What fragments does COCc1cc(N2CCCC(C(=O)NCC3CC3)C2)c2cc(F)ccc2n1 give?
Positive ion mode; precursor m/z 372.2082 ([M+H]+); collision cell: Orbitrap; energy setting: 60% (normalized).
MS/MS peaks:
Medium (5 to 30%): 213.0825, 223.1233, 241.1138, 269.1090, 201.0825, 203.0981, 200.0745, 67.0541, 82.0650, 56.0494, 189.0824
Large (over 30%): 243.1295, 55.0542, 215.0983, 84.0807, 160.0557
